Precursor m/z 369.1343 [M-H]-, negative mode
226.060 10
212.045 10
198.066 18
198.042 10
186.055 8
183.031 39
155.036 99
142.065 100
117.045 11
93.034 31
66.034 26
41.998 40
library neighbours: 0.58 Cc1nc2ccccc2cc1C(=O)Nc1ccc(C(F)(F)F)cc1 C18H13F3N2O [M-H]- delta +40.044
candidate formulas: C9H22F4N6O3S (+1.5 ppm), C14H25ClF2N4OS (+2.7 ppm), C20H17F3N4 (+2.8 ppm), C22H18N4O2 (-3.8 ppm); 46 CHNOPSFCl formulas within 5 ppm
formula: C22H18N4O2
groups: amide; benzene ring
smiles: Cn1nc(-c2ccccc2NC(=O)c2ccc(-n3cccc3)cc2)ccc1=O
instrument: Orbitrap ID-X
collision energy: NCE 60
